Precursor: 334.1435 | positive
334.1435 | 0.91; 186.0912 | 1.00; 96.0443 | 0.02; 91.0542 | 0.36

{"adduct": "[M+H]+", "candidate_formulas": "C21H19NO3 (-0.8 ppm), C13H21ClFN5O2 (-1.7 ppm), C16H20ClN5O (+1.8 ppm), C16H22F3NOS (-3.6 ppm); 27 CHNOPSFCl formulas within 5 ppm", "formula": "C21H19NO3", "groups": "ketone, tertiary amine, benzene ring, pyrrolidine", "smiles": "N1(Cc2ccccc2)C2CC(c3cccc4c3OCO4)C1C=CC2=O", "instrument": "Orbitrap ID-X", "collision_energy": "20% (normalized)"}
